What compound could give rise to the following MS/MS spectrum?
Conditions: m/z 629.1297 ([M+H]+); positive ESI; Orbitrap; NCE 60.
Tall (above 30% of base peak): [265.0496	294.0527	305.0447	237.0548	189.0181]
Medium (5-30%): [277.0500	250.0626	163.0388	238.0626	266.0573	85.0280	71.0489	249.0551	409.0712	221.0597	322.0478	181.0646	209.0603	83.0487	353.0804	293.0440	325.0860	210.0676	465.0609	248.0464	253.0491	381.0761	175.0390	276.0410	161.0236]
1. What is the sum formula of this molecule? C33H24O13
2. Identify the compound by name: Edgeworoside A
3. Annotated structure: CC1OC(Oc2ccc3ccc(=O)oc3c2-c2c(O)ccc3cc(Oc4ccc5ccc(=O)oc5c4)c(=O)oc23)C(O)C(O)C1O
